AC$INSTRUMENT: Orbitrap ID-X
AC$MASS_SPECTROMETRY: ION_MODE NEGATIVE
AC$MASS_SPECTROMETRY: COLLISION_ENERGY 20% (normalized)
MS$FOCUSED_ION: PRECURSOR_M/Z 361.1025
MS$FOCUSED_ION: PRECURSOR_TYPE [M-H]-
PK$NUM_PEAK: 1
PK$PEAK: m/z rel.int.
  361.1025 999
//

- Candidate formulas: C18H19FN2O3S (-0.7 ppm), C19H12F2N6 (+1.7 ppm), C8H15ClF4N10 (-2.2 ppm), C14H22ClF3O5 (-2.8 ppm), C13H22N4O4S2 (+4.2 ppm); 57 CHNOPSFCl formulas within 5 ppm
- MolecularFormula: C18H19FN2O3S
- Give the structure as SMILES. c1cc(F)c(C)cc1C(=O)Nc1ccc(S(=O)(=O)N2CCCC2)cc1
